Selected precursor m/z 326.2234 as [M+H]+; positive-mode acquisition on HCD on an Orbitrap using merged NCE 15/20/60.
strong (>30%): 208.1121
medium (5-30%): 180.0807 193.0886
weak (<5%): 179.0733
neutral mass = 325.2154
precursor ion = C20H28N3O+
fragments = 208.1121 C15H14N+; 193.0886 C14H11N+; 180.0807 C13H10N+
formula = C20H27N3O
rdbe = 9
groups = alcohol, secondary amine, benzene ring, indole
smiles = CCn1c2ccccc2c2cc(CNCCNCC(C)O)ccc21
